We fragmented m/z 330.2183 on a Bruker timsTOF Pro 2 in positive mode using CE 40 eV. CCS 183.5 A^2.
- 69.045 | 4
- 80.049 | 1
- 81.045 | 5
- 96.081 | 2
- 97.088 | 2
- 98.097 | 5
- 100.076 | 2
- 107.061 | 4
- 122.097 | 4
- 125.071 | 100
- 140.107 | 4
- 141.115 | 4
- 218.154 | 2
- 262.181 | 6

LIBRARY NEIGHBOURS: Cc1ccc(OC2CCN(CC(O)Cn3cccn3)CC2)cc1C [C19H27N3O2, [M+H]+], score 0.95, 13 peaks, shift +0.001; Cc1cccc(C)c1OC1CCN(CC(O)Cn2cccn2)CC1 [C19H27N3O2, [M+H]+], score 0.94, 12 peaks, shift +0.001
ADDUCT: [M+H]+
CANDIDATE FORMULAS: C12H27N9S (0.0 ppm), C19H27N3O2 (+2.1 ppm), C17H32NO3P (-2.9 ppm), C14H27F4N3O (+6.1 ppm), C14H25F2N7 (-8.9 ppm); 19 CHNOPSFCl formulas within 10 ppm
FORMULA: C19H27N3O2
PRECURSOR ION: C19H28N3O2+
SMILES: c1cc(C)cc(OC2CCN(CC(O)Cn3cccn3)CC2)c1C
